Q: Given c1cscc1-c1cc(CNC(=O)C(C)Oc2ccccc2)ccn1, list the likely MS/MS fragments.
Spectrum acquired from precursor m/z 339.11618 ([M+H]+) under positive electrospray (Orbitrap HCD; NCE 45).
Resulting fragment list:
188.05295 7
189.04825 100 C10H9N2S+
216.04813 2 C12H10NOS+
217.07976 3 C12H13N2S+
245.07474 3 C13H13N2OS+
246.08260 9 C13H14N2OS+
339.11670 3 C19H19N2O2S+
